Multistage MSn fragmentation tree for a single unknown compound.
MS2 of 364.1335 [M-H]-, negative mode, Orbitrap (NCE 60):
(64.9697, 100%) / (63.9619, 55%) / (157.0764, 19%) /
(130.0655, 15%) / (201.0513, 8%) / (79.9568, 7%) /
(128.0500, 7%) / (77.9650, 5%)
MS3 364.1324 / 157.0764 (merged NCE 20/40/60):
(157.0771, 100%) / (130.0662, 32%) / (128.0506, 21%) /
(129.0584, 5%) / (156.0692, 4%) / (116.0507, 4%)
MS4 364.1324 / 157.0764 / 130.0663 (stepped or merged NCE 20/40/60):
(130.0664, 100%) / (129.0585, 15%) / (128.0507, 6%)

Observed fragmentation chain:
C17H22N3O4S-, minus C7H13NO4S gives C10H9N2-, minus CHN gives C9H8N-
{"formula": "C17H23N3O4S", "smiles": "c1cccc2[nH]cc(CC(NS(=O)(=O)N3CCC(C)CC3)C(=O)O)c12"}
